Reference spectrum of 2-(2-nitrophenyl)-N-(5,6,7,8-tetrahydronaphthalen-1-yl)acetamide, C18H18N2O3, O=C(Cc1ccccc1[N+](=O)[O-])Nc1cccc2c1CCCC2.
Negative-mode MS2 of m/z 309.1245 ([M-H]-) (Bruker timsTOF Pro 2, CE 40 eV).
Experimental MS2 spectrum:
89.0255 13
91.0417 10
118.0301 32 C7H4NO-
136.0413 100 C7H6NO2-
146.1001 44
262.1238 60 C18H16NO-
263.1321 12 C18H17NO-
